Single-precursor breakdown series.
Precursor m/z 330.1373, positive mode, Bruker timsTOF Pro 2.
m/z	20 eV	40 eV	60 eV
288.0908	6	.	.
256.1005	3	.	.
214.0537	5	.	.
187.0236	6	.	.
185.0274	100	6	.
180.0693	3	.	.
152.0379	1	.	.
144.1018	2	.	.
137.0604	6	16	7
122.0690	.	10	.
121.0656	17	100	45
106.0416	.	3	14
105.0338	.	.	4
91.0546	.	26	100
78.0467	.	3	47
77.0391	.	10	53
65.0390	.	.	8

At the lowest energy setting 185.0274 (C8H9O3S+) is the base peak; at the highest, 91.0546 (C7H7+) is.
1. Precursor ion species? [M+H]+
2. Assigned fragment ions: 185.0274 C8H9O3S+; 121.0656 C8H9O+; 106.0416 C7H6O+; 91.0546 C7H7+; 78.0467 C6H6+; 77.0391 C6H5+
3. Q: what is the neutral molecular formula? C15H23NO5S
4. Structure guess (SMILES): S(=O)(=O)(c1ccc(OC)cc1C)N(CC(=O)OCC)C(C)C
5. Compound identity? ethyl 2-[N-(propan-2-yl)-4-methoxy-2-methylbenzenesulfonamido]acetate
